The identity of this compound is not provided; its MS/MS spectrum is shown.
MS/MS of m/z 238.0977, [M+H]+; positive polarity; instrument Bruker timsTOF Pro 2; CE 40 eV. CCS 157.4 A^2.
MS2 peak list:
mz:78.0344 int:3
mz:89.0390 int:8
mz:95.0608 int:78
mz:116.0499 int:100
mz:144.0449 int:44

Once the [M+H]+ adduct is accounted for, M = 238.0977 - 1.0073 = 237.0904 Da.
Mass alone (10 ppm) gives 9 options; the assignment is C14H11N3O, error +0.9 ppm, RDBE 11.
Sub-formulas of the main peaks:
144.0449 C9H6NO+, loss of C5H6N2
116.0499 C8H6N+, loss of C6H6N2O
95.0608 C5H7N2+, loss of C9H5NO
78.0344 C5H4N+, loss of C9H8N2O
Fragment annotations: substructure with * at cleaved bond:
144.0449 *C(=O)c1cccc2cc[nH]c12
116.0499 *c1cccc2cc[nH]c12
95.0608 *Nc1ccncc1
78.0344 *c1ccncc1
These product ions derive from O=C(Nc1ccncc1)c1cccc2cc[nH]c12, molecular formula C14H11N3O.
